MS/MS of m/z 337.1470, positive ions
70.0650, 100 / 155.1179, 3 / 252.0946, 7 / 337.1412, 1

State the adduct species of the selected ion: [M+H]+. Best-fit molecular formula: C16H18F2N4O2. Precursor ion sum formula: C16H19F2N4O2+. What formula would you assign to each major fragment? 252.0946 C12H12F2N3O+; 70.0650 C4H8N+. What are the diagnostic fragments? 70.0650 = pyrrolinium (proline/pyrrolidine immonium). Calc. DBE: 9. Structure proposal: CC(C)NC(=O)N1CCCC1c1nc(-c2ccc(F)cc2F)no1. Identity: 2-[3-(2,4-DIFLUOROPHENYL)-1,2,4-OXADIAZOL-5-YL]-N-(PROPAN-2-YL)PYRROLIDINE-1-CARBOXAMIDE. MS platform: Orbitrap ID-X. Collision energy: NCE 20%.
